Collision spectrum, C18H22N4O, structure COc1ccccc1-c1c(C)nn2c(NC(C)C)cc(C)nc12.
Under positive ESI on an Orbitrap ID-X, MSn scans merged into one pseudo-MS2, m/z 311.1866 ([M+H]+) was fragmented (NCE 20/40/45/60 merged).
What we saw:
strong (>30%): 239.0927 254.1161 269.1397
medium (5-30%): 184.0869 185.0947 213.0897 228.1131 311.1864
